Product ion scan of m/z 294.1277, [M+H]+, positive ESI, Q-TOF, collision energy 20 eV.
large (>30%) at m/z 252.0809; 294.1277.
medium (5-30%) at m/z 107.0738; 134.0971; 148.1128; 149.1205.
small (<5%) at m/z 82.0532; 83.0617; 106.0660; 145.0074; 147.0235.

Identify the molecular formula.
C14H19N3O2S
What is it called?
1-methyl-N-(2-methylphenyl)-N-(propan-2-yl)-1H-pyrazole-4-sulfonamide
Identify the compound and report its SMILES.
Cc1ccccc1N(C(C)C)S(=O)(=O)c1cnn(C)c1
